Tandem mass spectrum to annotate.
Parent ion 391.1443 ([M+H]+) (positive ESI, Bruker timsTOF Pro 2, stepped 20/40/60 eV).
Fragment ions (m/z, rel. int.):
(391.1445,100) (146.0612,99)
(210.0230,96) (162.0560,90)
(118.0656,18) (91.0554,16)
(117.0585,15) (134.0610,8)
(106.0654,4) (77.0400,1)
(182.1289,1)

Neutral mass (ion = [M+H]+): 391.1443 - 1.0073 = 390.1370 Da.
140 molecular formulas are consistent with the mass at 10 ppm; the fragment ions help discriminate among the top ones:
C11H22N10O2S2 +0.4 ppm, 100%
C26H18N2O2 +0.5 ppm, 100%
C19H18N8S -1.3 ppm, 100%
C18H22N4O4S +2.2 ppm, 100%
C18H22N4O4S and C26H18N2O2 explain the fragments about equally well. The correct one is C18H22N4O4S (+2.2 ppm, RDBE 10).
Diagnostic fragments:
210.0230 C9H8NO3S+, loss of C9H15N3O
146.0612 C9H8NO+, loss of C9H15N3O3S
134.0610 C8H8NO+, loss of C10H15N3O3S
118.0656 C8H8N+, loss of C10H15N3O4S
117.0585 C8H7N+, loss of C10H16N3O4S
106.0654 C7H8N+, loss of C11H15N3O4S
91.0554 C7H7+, loss of C11H16N4O4S; benzyl/tropylium
These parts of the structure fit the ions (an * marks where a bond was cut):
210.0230 *S(=O)(=O)c1ccc2c(c1)CC(=O)N2C
146.0612 *c1ccc2c(c1)CC(=O)N2C
134.0610 *c1ccc2c(c1)CC(=O)N2*
Pretty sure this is N-[5-(cyclohexylmethyl)-1,3,4-oxadiazol-2-yl]-1-methyl-2-oxo-2,3-dihydro-1H-indole-5-sulfonamide, C18H22N4O4S, SMILES CN1C(=O)Cc2cc(S(=O)(=O)Nc3nnc(CC4CCCCC4)o3)ccc21.
